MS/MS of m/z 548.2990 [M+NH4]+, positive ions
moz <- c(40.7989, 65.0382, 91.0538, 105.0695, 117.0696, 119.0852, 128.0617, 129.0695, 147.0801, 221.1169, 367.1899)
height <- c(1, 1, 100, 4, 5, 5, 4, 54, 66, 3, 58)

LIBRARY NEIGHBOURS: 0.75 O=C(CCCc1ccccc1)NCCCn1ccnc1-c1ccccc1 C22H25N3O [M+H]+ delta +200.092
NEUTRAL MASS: 530.2668
CANDIDATE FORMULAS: C24H37F3N6O2S (+0.2 ppm), C20H39N10O3PS (-2.5 ppm), C21H44ClN4O7P (+2.9 ppm), C33H38O6 (-3.1 ppm); 140 CHNOPSFCl formulas within 5 ppm
FORMULA: C33H38O6
CLASS: Glycerolipids / Triradylcglycerols
GROUPS: ester, benzene ring
NAME: Glycerol phenylbutyrate
SMILES: O=C(CCCc1ccccc1)OCC(COC(=O)CCCc1ccccc1)OC(=O)CCCc1ccccc1
INSTRUMENT: Orbitrap ID-X
COLLISION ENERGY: merged NCE 15/20/60
